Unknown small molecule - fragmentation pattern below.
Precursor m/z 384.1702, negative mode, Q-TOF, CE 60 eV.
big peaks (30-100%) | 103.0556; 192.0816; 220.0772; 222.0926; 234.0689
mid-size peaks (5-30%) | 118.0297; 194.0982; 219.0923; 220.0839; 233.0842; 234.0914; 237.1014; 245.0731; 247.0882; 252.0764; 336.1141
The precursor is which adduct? [M-H]-. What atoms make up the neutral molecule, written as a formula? C24H23N3O2. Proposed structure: O=C(Nc1ccccc1C(=O)NCc1cccnc1)c1ccc(C2CCC2)cc1.
